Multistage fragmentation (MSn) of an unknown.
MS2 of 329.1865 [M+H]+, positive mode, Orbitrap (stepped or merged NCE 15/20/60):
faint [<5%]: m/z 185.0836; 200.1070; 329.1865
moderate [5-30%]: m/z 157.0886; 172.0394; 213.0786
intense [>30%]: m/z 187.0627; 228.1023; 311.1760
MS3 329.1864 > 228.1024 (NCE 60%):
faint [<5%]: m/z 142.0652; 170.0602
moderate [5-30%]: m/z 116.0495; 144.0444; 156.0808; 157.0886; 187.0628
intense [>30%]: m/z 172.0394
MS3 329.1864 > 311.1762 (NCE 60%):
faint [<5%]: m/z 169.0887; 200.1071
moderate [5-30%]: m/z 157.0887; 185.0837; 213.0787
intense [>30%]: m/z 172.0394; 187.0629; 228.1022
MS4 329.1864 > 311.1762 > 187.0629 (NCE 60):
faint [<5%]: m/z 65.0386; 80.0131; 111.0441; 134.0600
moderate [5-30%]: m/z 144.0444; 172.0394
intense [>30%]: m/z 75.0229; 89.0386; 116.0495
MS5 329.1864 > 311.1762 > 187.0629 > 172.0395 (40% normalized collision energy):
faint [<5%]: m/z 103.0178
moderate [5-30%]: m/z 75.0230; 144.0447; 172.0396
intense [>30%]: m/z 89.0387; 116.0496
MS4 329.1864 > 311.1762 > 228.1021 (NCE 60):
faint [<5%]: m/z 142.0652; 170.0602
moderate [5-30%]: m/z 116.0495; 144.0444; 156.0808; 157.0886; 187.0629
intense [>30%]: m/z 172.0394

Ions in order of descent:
C19H25N2O3+ -(C5H11NO)-> C14H14NO2+
C19H25N2O3+ -(H2O)-> C19H23N2O2+ -(C8H14N)-> C11H9NO2+ -(CH3)-> C10H6NO2+
C19H25N2O3+ -(H2O)-> C19H23N2O2+ -(C5H9N)-> C14H14NO2+
FORMULA	C19H24N2O3
SMILES	c1(OC)ccc2c(c1)c(C(=O)NCC(O)C1CC1)c(C)n2C1CC1
